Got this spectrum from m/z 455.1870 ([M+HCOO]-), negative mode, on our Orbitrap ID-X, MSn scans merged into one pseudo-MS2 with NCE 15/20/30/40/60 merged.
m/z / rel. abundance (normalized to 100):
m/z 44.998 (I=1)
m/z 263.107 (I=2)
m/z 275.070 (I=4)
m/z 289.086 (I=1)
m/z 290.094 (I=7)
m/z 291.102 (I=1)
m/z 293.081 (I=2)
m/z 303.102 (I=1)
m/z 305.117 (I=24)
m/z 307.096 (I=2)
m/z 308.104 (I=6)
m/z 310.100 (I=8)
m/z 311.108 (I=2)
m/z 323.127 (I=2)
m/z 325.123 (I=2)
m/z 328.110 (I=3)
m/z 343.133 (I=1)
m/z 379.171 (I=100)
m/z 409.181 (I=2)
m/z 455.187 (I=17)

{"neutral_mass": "410.1905", "formula": "C22H28F2O5", "fragments": "379.171 C21H25F2O4-", "class": "Hydroxysteroids", "smiles": "C12CC(F)C3=CC(=O)C=CC3(C)C1(F)C(O)CC1(C)C2CC(C)C1(O)C(=O)CO"}
